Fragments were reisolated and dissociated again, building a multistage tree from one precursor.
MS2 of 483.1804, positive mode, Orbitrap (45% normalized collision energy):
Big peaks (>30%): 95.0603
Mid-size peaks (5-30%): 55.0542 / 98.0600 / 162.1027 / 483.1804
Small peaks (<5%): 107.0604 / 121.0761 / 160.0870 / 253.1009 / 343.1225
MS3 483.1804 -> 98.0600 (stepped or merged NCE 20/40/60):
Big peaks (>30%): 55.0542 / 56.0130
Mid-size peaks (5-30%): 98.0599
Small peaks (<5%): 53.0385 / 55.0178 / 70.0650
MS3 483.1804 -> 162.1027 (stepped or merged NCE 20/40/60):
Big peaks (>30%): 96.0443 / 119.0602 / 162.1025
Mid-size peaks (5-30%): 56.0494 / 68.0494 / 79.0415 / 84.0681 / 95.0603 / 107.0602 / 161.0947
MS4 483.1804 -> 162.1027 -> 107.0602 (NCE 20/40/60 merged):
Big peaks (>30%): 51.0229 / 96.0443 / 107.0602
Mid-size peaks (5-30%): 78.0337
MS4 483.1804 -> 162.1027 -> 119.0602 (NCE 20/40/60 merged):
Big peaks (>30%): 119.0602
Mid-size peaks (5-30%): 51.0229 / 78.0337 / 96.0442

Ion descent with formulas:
C23H27N6O4S+ -(C18H19N5O3S)-> C5H8NO+
C23H27N6O4S+ -(C14H15N3O4S)-> C9H12N3+ -(C3H5N)-> C6H7N2+
C23H27N6O4S+ -(C14H15N3O4S)-> C9H12N3+ -(C2H5N)-> C7H7N2+
Q: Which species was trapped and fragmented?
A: [M+H]+
Q: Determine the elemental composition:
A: C23H26N6O4S
Q: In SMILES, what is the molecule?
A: Cc1ccc(-c2noc(C(=O)N3CCCC3)n2)cc1S(=O)(=O)N1CCN(c2ccccn2)CC1
Q: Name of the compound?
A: 1-{2-METHYL-5-[5-(PYRROLIDINE-1-CARBONYL)-1,2,4-OXADIAZOL-3-YL]BENZENESULFONYL}-4-(PYRIDIN-2-YL)PIPERAZINE
